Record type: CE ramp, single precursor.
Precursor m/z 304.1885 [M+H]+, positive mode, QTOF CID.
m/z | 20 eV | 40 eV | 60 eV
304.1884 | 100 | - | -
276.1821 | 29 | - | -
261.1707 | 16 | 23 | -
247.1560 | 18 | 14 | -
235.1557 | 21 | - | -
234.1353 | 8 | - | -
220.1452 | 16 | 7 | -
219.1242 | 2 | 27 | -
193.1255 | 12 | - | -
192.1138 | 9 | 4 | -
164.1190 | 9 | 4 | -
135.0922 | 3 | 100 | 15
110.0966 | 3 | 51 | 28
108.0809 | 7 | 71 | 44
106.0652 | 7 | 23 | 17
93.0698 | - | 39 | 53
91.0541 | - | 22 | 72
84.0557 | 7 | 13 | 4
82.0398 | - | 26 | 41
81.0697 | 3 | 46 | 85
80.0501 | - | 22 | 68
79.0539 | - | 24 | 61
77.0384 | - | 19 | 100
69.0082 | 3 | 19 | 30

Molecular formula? C14H21N7O
Translate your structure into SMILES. CC(C)c1noc(C23CCCC2CN(c2nnnn2C)C3)n1
